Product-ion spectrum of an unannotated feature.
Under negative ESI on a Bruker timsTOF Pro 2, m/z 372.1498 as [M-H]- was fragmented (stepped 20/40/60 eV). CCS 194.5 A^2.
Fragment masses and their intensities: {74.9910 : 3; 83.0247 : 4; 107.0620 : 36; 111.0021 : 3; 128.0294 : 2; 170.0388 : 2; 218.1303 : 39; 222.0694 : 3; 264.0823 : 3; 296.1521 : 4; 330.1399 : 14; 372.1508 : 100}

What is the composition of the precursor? C18H22N5O2S-. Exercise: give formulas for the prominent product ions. 330.1399 C16H20N5OS-; 218.1303 C12H16N3O-; 107.0620 C6H7N2-. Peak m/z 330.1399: C16H20N5OS-. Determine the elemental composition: C18H23N5O2S. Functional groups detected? amide; tertiary amine; pyridine; piperidine; thiazole. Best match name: 1-[(2-acetamido-1,3-thiazol-4-yl)methyl]-N-(6-methylpyridin-2-yl)piperidine-3-carboxamide. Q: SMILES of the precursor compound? CC(=O)Nc1nc(CN2CCCC(C(=O)Nc3cccc(C)n3)C2)cs1.
